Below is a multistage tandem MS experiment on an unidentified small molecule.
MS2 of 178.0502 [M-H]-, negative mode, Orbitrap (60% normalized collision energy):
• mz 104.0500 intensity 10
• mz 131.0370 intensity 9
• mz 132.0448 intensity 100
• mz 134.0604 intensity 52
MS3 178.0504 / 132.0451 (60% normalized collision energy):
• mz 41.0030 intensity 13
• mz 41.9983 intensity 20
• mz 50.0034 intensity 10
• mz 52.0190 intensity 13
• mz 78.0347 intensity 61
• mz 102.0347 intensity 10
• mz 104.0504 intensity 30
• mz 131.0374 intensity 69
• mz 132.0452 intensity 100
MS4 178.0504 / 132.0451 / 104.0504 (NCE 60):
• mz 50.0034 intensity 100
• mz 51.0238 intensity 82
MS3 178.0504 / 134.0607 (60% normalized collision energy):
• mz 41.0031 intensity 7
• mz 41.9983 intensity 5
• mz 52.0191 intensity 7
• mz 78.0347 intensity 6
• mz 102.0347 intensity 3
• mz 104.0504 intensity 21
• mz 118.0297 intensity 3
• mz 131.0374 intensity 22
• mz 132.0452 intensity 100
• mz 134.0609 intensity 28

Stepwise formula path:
C9H8NO3-, minus CH2O2 gives C8H6NO-, minus CO gives C7H6N-
C9H8NO3-, minus CO2 gives C8H8NO-
Formula: C9H9NO3
Smiles: O=C(O)c1cc2c([nH]c1=O)CCC2
